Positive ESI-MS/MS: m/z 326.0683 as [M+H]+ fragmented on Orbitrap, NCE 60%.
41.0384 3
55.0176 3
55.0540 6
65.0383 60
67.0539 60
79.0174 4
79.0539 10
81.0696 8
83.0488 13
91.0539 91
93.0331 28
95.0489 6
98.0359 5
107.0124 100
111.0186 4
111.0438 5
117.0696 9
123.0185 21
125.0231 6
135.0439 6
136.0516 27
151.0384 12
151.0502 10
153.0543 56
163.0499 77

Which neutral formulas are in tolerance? C9H16ClN5O4S (-0.4 ppm), C9H13ClF5N3O2 (-1.9 ppm), C8H14ClFN7O2P (-2.7 ppm), C14H15NO6S (-3.0 ppm), C12H9F2N5O4 (-3.8 ppm); 37 CHNOPSFCl formulas within 5 ppm. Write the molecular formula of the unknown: C14H15NO6S. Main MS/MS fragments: 107.0124 C6H3O2+, 93.0331 C6H5O+, 91.0539 C7H7+, 67.0539 C5H7+, 65.0383 C5H5+.
